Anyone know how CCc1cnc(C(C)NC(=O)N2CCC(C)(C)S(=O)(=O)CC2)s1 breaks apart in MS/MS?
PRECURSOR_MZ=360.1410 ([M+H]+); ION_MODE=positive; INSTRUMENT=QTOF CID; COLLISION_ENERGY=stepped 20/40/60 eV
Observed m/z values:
Mz: 87.0270 | intensity: 4 | annotation: C4H7S+ / Mz: 125.0304 | intensity: 8 | annotation: C6H7NS+ / Mz: 140.0536 | intensity: 100 | annotation: C7H10NS+ / Mz: 178.0904 | intensity: 12 | annotation: C7H16NO2S+ / Mz: 183.0597 | intensity: 47 | annotation: C8H11N2OS+ / Mz: 360.1411 | intensity: 35 | annotation: C15H26N3O3S2+
CCS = 179.9
